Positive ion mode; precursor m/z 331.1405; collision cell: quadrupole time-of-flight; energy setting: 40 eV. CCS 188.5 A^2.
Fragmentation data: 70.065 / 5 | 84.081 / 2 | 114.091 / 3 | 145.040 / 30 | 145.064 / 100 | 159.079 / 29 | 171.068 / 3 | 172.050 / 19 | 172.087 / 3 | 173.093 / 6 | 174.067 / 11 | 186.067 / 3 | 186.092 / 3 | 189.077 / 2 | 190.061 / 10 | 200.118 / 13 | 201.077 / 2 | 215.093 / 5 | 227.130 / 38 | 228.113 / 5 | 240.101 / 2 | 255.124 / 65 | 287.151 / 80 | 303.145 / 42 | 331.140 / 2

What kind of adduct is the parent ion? [M+H]+. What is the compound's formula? C16H18N4O4. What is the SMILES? COCC1(C(=O)O)CCCN1C(=O)c1ccc(-n2cnnc2)cc1.
